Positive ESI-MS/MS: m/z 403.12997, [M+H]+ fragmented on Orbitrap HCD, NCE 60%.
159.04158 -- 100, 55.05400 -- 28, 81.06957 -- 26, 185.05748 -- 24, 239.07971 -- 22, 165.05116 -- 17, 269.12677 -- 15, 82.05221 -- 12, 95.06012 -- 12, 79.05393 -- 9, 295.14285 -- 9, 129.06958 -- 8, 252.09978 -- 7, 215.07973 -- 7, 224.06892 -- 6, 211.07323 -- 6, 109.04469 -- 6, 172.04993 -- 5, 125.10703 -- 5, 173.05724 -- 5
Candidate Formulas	C18H21F3N2O3S (+0.5 ppm), C22H23ClO5 (-1.8 ppm), C16H23F4O5P (+1.9 ppm); 92 CHNOPSFCl formulas within 5 ppm
Formula	C18H21F3N2O3S
Fragments	269.12677 C14H16F3N2+; 239.07971 C12H10F3N2+; 185.05748 C10H8F3+; 165.05116 C10H7F2+; 159.04158 C8H6F3+; 81.06957 C6H9+; 79.05393 C6H7+; 55.05400 C4H7+
Smiles	CC(c1nc(C2(c3cccc(C(F)(F)F)c3)CCCCC2)no1)S(C)(=O)=O
